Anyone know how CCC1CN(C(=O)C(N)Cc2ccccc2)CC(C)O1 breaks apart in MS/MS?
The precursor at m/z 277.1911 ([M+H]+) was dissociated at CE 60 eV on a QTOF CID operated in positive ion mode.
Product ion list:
mz,intensity,formula
120.0816,55,C8H10N+
119.0748,3,C8H9N+
118.0662,3,C8H8N+
103.0553,100,C8H7+
102.0471,3,C8H6+
93.0712,8,C7H9+
91.0553,20,C7H7+
77.0399,33,C6H5+
